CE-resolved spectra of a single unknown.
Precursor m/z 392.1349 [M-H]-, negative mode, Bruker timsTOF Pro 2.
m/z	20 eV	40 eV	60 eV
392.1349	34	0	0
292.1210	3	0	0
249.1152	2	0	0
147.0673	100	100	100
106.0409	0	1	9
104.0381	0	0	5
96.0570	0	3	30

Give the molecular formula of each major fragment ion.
147.0673 C7H7N4-
Formula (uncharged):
C18H18F3N5O2
Report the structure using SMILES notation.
Cc1cc2nccc(NC(=O)NCc3ccc(COCC(F)(F)F)cc3)n2n1
